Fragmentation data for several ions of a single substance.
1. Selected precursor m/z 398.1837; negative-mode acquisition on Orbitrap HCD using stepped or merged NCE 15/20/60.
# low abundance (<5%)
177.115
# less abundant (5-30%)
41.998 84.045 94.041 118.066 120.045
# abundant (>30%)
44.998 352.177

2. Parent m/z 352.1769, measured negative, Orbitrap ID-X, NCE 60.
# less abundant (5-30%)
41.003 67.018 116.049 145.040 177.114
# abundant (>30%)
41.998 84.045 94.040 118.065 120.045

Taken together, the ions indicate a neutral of 353.1855 from 398.1837 as [M+HCOO]-, 353.1842 from 352.1769 as [M-H]-.
FORMULA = C19H23N5O2
FRAGMENTS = from the [M+HCOO]- precursor, 352.177 C19H22N5O2-, 120.045 C7H6NO-, 118.066 C8H8N-, 84.045 C4H6NO-, 41.998 CNO-
SMILES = O=C(NC1CCCN(c2cccnn2)C1)C1CCOC1c1cccnc1
